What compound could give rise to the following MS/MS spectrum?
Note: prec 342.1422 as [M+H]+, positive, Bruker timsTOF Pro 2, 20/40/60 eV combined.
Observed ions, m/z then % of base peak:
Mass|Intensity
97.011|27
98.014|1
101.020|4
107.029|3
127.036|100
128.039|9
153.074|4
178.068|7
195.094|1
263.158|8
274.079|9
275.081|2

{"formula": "C19H17F2N3O", "smiles": "N#Cc1ccc(C(=O)N(Cc2cc(F)ccc2F)C2CCCC2)nc1"}
